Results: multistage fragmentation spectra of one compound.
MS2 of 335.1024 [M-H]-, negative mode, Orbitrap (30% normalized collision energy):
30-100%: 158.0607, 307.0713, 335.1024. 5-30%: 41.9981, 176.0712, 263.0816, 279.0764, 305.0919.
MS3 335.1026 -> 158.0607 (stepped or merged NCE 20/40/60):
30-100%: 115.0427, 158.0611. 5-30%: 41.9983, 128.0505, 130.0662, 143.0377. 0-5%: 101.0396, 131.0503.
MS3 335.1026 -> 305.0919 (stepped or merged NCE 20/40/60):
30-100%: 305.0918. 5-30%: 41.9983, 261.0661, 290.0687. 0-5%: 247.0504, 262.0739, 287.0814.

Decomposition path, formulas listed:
C19H15N2O4- -(C9H7NO3)-> C10H8NO-
C19H15N2O4- -(CH2O)-> C18H13N2O3-
FORMULA	C19H16N2O4
SMILES	c12cc(NC(=O)c3cn(C)c(=O)c4ccccc34)ccc1OCCO2
NAME	CeMMEC1
